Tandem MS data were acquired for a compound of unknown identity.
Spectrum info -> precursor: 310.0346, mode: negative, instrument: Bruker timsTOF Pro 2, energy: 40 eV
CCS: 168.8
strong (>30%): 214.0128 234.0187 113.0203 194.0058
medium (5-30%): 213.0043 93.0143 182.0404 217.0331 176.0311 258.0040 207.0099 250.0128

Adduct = [M-H]-
Formula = C14H11F2NO3S
Smiles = COC(=O)C(NC(=O)c1ccsc1)c1cc(F)ccc1F
